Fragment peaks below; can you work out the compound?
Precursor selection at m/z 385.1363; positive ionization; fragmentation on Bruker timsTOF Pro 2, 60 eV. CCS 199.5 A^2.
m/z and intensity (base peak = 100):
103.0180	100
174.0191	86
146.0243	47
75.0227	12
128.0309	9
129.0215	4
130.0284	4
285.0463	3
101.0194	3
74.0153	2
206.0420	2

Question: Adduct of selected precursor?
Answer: [M+H]+
Question: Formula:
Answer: C21H18F2N2O3
Question: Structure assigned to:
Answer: 2-cyclohexyl-N-(2,4-difluorophenyl)-1,3-dioxo-2,3-dihydro-1H-isoindole-5-carboxamide
Question: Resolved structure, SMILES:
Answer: O=C(Nc1ccc(F)cc1F)c1ccc2c(c1)C(=O)N(C1CCCCC1)C2=O
